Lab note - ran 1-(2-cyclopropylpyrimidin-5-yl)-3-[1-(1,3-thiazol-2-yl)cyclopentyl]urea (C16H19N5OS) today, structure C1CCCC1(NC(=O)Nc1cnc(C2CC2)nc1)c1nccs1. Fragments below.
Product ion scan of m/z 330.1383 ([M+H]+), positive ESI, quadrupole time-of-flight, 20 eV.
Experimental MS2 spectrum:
[152.054, 67] = C8H10NS+; [162.067, 100] = C8H8N3O+; [169.081, 15] = C8H13N2S+
